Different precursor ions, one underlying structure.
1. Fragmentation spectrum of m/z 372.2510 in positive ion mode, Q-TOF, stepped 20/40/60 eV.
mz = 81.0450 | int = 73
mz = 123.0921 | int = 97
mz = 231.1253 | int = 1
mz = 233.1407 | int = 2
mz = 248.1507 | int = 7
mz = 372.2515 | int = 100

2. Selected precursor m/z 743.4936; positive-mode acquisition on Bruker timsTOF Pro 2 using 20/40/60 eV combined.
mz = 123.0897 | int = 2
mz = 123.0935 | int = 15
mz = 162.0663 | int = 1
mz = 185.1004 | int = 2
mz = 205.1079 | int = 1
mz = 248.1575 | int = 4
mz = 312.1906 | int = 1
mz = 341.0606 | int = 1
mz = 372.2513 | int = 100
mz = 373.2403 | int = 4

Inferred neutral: 371.2437 from 372.2510 as [M+H]+; 371.2432 from 743.4936 as [2M+H]+
Formula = C19H29N7O
Fragments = from the [2M+H]+ precursor, 372.2513 C19H30N7O+; 123.0935 C7H11N2+
Smiles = CNC(=O)c1nc(C)c(C)c(N2CCC(NCc3cn(C(C)C)cn3)C2)n1
